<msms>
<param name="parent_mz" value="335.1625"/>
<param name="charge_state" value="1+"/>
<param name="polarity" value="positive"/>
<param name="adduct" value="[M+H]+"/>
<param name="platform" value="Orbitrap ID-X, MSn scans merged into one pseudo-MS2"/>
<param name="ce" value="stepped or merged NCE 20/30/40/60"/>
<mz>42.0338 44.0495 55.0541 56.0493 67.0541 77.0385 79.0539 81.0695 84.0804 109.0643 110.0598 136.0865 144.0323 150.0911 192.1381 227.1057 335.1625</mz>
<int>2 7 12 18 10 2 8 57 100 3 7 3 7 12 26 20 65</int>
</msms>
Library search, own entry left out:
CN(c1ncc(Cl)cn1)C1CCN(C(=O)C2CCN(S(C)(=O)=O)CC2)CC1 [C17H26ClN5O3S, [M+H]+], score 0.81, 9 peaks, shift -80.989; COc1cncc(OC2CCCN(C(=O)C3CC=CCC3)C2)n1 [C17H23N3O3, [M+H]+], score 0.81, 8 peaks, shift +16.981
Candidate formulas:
C15H19FN6O2 (-0.4 ppm), C15H27FN2OS2 (+1.0 ppm), C17H22F4O2 (-1.1 ppm), C20H21F3O (+2.3 ppm), C17H23ClN4O (-2.4 ppm); 24 CHNOPSFCl formulas within 5 ppm
Formula:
C17H23ClN4O
Are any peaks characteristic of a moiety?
84.0804 = tetrahydropyridinium (piperidine type)
Rings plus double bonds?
8
2D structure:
CN(c1ncc(Cl)cn1)C1CCN(C(=O)C2CC=CCC2)CC1
